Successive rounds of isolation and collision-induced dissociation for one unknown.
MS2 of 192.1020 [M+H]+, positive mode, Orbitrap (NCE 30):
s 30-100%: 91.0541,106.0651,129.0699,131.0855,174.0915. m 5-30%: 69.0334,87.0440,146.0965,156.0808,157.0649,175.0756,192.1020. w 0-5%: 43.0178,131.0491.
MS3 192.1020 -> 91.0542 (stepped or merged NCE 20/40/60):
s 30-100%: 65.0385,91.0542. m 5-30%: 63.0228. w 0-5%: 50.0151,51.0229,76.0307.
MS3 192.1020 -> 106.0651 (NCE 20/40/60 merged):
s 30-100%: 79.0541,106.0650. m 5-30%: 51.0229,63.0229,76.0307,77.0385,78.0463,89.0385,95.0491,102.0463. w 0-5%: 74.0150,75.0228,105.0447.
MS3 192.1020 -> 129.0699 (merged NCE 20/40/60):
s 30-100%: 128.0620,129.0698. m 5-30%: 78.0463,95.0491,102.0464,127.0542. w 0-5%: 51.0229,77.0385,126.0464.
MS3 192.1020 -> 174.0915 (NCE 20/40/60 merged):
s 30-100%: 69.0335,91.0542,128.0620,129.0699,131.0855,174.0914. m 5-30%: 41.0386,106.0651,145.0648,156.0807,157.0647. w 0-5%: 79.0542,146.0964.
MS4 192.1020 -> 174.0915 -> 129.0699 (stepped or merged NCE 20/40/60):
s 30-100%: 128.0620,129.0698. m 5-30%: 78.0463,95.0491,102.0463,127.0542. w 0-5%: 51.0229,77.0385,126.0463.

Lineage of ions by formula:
C11H14NO2+ -(C4H7NO2)-> C7H7+
C11H14NO2+ -(C4H6O2)-> C7H8N+
C11H14NO2+ -(CH5NO2)-> C10H9+
C11H14NO2+ -(H2O)-> C11H12NO+ -(CH3NO)-> C10H9+
formula	C11H13NO2
smiles	C(=O)(O)C1CCNC1c1ccccc1
